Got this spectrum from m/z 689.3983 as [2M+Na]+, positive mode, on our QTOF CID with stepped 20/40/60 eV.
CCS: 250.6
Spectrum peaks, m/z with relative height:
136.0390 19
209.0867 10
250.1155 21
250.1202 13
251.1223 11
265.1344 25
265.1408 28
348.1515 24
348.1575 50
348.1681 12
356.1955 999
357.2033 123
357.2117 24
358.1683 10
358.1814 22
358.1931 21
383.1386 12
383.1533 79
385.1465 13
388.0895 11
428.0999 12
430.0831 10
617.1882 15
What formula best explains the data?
C18H27N3O3
Write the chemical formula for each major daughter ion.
356.1955 C18H27N3NaO3+
Annotated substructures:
amide, methoxy, tertiary amine, carbamate, benzene ring
Inferred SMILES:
COC(=O)N1CCCN(C(=O)C(Cc2ccccc2)N(C)C)CC1
